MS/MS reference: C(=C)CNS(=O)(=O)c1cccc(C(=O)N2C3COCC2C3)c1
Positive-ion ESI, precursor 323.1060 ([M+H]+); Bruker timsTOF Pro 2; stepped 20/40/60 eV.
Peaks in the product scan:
strong (>30%): 323.1067 [C15H19N2O4S+] 224.0383 [C10H10NO3S+] 105.0340 [C7H5O+] 168.9959 [C7H5O3S+]
medium (5-30%): 115.0546 77.0387 [C6H5+] 121.0288 184.0068 [C7H6NO3S+] 82.0654 [C5H8N+] 120.0209 83.0493 [C5H7O+] 93.0338 [C6H5O+]
CCS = 175.9
